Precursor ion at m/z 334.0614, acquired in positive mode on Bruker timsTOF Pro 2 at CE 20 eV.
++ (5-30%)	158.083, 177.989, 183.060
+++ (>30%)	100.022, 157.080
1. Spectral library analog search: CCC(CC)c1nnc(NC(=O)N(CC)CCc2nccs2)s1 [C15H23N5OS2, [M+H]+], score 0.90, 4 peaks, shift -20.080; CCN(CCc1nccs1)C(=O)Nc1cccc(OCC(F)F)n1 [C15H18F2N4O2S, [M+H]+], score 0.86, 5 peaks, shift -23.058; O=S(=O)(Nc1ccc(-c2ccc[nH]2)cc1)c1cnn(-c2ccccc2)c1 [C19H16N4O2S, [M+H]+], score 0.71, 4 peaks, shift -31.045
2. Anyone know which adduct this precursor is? [M+H]+
3. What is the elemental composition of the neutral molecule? C11H13F2N5OS2
4. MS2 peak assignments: 183.060 C8H11N2OS+; 177.989 C4H2F2N3OS+; 157.080 C7H13N2S+
5. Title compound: 1-[5-(difluoromethyl)-1,3,4-thiadiazol-2-yl]-3-ethyl-3-[2-(1,3-thiazol-2-yl)ethyl]urea
6. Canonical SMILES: CCN(CCc1nccs1)C(=O)Nc1nnc(C(F)F)s1
